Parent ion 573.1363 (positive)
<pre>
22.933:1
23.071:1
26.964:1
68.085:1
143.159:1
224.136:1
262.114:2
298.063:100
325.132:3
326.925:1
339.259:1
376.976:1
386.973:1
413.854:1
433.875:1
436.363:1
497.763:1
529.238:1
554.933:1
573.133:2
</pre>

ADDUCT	[2M+Na]+
FORMULA	C13H13N3O2S
INSTRUMENT	Bruker timsTOF Pro 2
COLLISION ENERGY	20 eV
CCS	287.0
